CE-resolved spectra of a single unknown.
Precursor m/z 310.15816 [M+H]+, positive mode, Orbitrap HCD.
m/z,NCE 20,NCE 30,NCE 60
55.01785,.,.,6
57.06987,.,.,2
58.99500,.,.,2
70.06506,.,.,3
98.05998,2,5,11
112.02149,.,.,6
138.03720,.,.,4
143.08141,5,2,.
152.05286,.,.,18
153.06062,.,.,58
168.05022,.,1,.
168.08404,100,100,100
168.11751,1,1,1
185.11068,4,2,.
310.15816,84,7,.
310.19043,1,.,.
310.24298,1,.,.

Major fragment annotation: 168.08404 C9H14NS+; 153.06062 C8H11NS+; 152.05286 C8H10NS+; 98.05998 C5H8NO+
Molecular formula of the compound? C15H23N3O2S
Resolved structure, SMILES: c1(C(C)(C)C)csc(C(C)NC(=O)C2CCCC(=O)N2)n1
